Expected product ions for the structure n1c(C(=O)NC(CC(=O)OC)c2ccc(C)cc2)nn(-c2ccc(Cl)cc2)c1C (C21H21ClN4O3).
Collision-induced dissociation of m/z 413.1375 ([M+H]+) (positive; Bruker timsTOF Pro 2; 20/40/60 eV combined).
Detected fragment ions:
{"mz_array": [91.0546, 135.0810, 151.0064, 177.0917, 220.0281, 237.0549], "intensity_array": [7, 100, 9, 7, 38, 50], "assignment": ["C7H7+", "C9H11O+", "", "C11H13O2+", "C10H7ClN3O+", ""]}
Ion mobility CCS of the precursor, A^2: 206.8
